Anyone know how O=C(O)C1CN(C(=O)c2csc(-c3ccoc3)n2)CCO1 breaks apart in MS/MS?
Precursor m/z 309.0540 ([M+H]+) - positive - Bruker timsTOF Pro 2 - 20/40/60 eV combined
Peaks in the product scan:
moderate (5–30 %) | 86.061 [C4H8NO+], 106.029, 122.006 [C6H4NS+], 150.001 [C7H4NOS+], 196.007 [C8H6NO3S+], 263.049 [C12H11N2O3S+]
major (> 30 %) | 177.996 [C8H4NO2S+], 309.055 [C13H13N2O5S+]
